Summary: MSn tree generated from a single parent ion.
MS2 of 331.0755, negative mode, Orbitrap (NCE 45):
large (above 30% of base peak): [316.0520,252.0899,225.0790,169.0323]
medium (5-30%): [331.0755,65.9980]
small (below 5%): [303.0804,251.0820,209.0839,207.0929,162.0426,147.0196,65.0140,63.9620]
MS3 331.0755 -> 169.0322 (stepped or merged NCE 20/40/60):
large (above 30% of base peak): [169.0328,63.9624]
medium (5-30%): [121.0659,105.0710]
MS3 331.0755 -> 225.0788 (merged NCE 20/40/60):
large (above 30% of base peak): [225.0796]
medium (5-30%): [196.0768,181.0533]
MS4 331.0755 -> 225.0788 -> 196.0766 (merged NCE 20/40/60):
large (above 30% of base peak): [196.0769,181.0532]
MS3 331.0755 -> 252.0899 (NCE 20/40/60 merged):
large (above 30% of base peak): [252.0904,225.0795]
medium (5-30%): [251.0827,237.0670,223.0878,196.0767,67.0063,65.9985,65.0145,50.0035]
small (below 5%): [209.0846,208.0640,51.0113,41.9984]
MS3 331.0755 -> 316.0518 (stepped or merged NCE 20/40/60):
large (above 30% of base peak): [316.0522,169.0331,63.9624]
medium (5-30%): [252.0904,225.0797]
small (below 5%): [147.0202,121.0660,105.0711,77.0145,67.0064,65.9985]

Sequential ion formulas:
C16H15N2O4S- -(C8H6N2O2)-> C8H9O2S-
C16H15N2O4S- -(CH3)-> C15H12N2O4S-
1. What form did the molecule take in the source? [M-H]-
2. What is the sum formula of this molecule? C16H16N2O4S
3. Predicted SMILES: CCc1ccc(S(=O)(=O)Nc2ccc3c(c2)oc(=O)n3C)cc1
4. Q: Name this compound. 4-ETHYL-N-(3-METHYL-2-OXO-2,3-DIHYDRO-1,3-BENZOXAZOL-6-YL)BENZENE-1-SULFONAMIDE
